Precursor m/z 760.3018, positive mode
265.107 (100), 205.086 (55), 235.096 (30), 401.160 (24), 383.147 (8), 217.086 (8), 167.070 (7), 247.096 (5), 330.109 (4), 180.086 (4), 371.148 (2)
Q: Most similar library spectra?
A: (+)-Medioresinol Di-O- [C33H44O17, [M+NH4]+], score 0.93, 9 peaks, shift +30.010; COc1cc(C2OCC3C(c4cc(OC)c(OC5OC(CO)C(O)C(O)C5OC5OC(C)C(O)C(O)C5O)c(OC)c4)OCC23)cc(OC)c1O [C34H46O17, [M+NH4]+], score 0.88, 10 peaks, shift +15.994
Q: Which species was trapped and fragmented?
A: [M+NH4]+
Q: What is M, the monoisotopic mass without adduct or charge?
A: 742.2684
Q: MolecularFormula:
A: C34H46O18
Q: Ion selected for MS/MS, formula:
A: C34H50NO18+
Q: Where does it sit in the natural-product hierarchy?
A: Shikimates and Phenylpropanoids / Lignans / Furofuranoid lignans
Q: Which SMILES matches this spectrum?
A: COc1cc(C2OCC3C(c4cc(OC)c(OC5OC(CO)C(O)C(O)C5O)c(OC)c4)OCC23)cc(OC)c1OC1OC(CO)C(O)C(O)C1O
Q: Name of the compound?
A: Liriodendrin
Q: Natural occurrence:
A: Eleutherococcus senticosus, Viscum album, Kalopanax septemlobus, Sargentodoxa cuneata and others
Q: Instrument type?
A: Orbitrap ID-X
Q: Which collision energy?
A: NCE 20
